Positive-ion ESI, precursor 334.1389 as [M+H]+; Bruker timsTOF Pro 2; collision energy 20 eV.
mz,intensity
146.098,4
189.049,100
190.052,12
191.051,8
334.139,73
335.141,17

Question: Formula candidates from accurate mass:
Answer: C17H20FN3OS (+1.5 ppm), C9H25ClN5O4P (-4.9 ppm), C20H19N3S (+5.0 ppm), C12H15N9O3 (+5.5 ppm); 52 CHNOPSFCl formulas within 10 ppm
Question: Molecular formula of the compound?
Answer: C17H20FN3OS
Question: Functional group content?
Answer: alcohol; tertiary amine; aniline nitrogen; benzene ring; piperidine; thiazole
Question: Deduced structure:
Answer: OCC12CN(Cc3csc(Nc4ccccc4)n3)CC(F)(C1)C2
